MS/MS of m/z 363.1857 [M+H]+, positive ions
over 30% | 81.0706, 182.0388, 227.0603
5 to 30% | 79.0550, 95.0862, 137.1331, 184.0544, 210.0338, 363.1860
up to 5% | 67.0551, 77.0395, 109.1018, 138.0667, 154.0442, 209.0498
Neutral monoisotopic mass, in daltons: 362.1776
What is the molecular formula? C18H26N4O2S
Which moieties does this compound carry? amide; urea; thiazole
2D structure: CC1(C)C2CCC1(C)C(NC(=O)Cc1csc(N3CCNC3=O)n1)C2
MS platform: Bruker timsTOF Pro 2
Energy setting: 40 eV
CCS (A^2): 196.3
